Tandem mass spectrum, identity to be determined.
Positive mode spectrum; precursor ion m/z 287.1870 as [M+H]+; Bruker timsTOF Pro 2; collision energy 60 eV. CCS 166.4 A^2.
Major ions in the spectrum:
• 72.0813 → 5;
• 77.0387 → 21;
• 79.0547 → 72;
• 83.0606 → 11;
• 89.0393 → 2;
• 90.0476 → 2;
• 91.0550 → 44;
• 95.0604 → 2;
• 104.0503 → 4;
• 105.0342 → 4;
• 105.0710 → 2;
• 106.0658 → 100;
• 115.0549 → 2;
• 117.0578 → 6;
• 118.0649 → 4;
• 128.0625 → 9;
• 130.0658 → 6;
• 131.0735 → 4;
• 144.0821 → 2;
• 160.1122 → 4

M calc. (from [M+H]+): 287.1870 - 1.0073 = 286.1797 Da
Note: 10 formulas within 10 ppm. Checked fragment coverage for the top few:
C16H22N4O +1.3 ppm, 100%
C13H23FN4O2 -2.7 ppm, 92%
C14H27N2O2P -4.5 ppm, 91%
C9H19FN10 +6.7 ppm, 96%
Result: C16H22N4O explains the most MS/MS signal at +1.3 ppm, RDBE 8.
Subformula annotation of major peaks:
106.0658 C7H8N+, loss of C9H15N3O
91.0550 C7H7+, loss of C9H16N4O; benzyl/tropylium
83.0606 C4H7N2+, loss of C12H16N2O
79.0547 C6H7+, loss of C10H16N4O
77.0387 C6H5+, loss of C10H18N4O; phenyl
Cleavage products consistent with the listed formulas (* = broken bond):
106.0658 *NC(*)c1ccccc1
91.0550 *C(*)c1ccccc1
83.0606 *n1cc(C)cn1
79.0547 *c1ccccc1
Compound: c1cccc(C(NC(C)C(C)n2cc(C)cn2)C(N)=O)c1; Formula: C16H22N4O
